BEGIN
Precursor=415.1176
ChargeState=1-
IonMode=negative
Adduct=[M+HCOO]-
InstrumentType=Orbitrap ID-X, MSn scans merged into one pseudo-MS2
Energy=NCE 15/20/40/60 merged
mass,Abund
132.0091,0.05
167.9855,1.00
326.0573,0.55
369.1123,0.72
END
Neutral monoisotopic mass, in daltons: 370.1197
MolecularFormula: C19H19ClN4O2
Precursor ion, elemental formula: C20H20ClN4O4-
Suggested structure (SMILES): CCCOc1ccc(NC(=O)c2cncc(-c3cnn(C)c3)c2)cc1Cl
